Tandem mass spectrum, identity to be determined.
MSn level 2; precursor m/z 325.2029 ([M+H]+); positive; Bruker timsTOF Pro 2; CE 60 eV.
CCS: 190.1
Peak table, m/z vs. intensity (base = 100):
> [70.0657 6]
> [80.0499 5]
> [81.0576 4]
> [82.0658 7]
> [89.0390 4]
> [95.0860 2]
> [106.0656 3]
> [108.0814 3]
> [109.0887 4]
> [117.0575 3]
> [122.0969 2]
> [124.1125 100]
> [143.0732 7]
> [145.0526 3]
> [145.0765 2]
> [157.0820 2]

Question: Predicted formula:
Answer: C19H24N4O
Question: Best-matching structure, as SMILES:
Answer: O=C(Nc1ccc(Cn2cccn2)cc1)C(C1CC1)N1CCCC1
Question: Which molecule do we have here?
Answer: 2-cyclopropyl-N-{4-[(1H-pyrazol-1-yl)methyl]phenyl}-2-(pyrrolidin-1-yl)acetamide
